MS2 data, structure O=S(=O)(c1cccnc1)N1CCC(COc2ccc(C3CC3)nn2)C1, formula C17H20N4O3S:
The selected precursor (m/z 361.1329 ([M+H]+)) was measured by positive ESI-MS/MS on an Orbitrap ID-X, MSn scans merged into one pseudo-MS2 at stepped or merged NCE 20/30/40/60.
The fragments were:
mz,intensity,formula
51.0229,32,C4H3+
55.0416,3,C3H5N+
55.0542,5,C4H7+
78.0337,100,C5H4N+
82.0650,7,C5H8N+
83.0729,7,C5H9N+
96.0443,7,C5H6NO+
137.0708,10,C7H9N2O+
141.9957,11,C5H4NO2S+
171.0221,36,C6H7N2O2S+
225.0692,86,C10H13N2O2S+
361.1320,31,C17H21N4O3S+
